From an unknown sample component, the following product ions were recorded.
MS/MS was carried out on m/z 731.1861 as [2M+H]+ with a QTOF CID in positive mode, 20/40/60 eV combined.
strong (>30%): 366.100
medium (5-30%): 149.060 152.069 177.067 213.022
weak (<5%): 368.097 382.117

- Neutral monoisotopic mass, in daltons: 365.0909
- What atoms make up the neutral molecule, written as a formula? C15H18F3NO4S
- Propose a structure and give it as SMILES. O=C(O)CCc1ccc(S(=O)(=O)N2CCCC(C(F)(F)F)C2)cc1
